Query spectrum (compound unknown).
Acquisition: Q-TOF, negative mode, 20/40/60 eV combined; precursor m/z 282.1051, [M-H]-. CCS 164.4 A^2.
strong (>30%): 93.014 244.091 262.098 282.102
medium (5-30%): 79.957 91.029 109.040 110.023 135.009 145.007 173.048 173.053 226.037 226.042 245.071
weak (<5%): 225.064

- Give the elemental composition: C13H15F2N3O2
- List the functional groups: amide; tertiary amine; benzene ring; pyrrolidine; aryl fluoride
- SMILES: NC(=O)C1CN(Cc2c(F)cccc2F)CC1C(N)=O
